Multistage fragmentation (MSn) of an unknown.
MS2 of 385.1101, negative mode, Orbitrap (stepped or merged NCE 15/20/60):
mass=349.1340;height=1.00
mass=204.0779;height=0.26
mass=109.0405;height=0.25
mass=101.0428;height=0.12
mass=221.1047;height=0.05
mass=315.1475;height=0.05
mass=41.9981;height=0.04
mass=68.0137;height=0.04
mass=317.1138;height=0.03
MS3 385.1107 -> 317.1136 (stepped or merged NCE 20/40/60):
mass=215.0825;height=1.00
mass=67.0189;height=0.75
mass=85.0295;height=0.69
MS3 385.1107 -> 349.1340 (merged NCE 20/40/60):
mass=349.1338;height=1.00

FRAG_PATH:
C16H22ClN4O3S- -(ClH)-> C16H21N4O3S-
Adduct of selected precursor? [M+Cl]-. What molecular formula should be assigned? C16H22N4O3S. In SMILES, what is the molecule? C(=O)(c1cc(=O)[nH]c(C)n1)N1CCC(NC(=O)C2CCCSC2)C1. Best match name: N-[(3R)-1-(2-methyl-6-oxo-1,6-dihydropyrimidine-4-carbonyl)pyrrolidin-3-yl]thiane-3-carboxamide.
